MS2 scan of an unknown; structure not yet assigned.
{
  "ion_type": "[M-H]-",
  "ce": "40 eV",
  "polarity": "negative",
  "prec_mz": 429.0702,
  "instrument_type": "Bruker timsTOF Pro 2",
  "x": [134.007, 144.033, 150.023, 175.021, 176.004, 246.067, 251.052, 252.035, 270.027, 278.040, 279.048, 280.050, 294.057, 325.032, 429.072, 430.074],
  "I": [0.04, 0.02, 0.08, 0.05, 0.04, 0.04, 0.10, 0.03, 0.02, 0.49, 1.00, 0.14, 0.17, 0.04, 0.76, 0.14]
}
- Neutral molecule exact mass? 430.0769
- What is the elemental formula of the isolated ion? C19H17N4O4S2-
- Main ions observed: 278.040 C15H8N3OS-, 150.023 C4H8NO3S-, 134.007 C7H4NS-
- Which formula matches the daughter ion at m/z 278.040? C15H8N3OS-
- Going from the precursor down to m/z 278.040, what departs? C4H9NO3S
- Anyone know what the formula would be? C19H18N4O4S2
- Total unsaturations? 13
- Substructure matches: amide, sulfonamide, benzene ring, pyridine, morpholine, thiazole
- Translate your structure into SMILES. O=C(Nc1nc(-c2ccccn2)cs1)c1cccc(S(=O)(=O)N2CCOCC2)c1
